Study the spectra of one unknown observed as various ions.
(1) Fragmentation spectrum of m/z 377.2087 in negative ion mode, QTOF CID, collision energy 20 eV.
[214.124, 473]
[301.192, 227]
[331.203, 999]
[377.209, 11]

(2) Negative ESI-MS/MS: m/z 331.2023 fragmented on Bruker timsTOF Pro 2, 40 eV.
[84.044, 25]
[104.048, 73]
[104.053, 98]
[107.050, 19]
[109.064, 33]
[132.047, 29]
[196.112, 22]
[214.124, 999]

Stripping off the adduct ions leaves 332.2105 from 377.2087 as [M+HCOO]-, 332.2096 from 331.2023 as [M-H]-.
formula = C19H28N2O3
fragments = from the [M-H]- precursor, 104.053 C7H6N-
smiles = O=C(CC1(N2CCOCC2)CCCC1)NC(CO)c1ccccc1
